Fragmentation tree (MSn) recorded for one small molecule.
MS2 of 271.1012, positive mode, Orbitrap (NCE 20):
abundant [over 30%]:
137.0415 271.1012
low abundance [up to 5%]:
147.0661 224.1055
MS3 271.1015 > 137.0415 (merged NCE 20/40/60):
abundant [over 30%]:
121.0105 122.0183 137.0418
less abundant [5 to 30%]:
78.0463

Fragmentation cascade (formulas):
C14H15N4S+ -(C6H6N4)-> C8H9S+
Ion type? [M+H]+
Give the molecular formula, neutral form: C14H14N4S
2D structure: c12cn[nH]c1ncc(NCc1ccc(SC)cc1)c2
